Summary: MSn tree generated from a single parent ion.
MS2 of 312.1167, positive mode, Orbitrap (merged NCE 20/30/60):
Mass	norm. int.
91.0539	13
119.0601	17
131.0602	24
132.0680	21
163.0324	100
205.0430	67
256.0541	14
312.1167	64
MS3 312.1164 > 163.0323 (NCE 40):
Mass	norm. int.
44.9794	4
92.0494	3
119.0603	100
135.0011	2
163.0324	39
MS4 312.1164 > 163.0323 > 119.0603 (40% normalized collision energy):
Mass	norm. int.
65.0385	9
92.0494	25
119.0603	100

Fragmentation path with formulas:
C17H18N3OS+ -(C9H11NO)-> C8H7N2S+ -(CS)-> C7H7N2+
Which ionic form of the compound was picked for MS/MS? [M+H]+
Which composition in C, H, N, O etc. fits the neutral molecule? C17H17N3OS
Proposed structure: c1cccc(CNC(=O)CSCc2nc3ccccc3[nH]2)c1
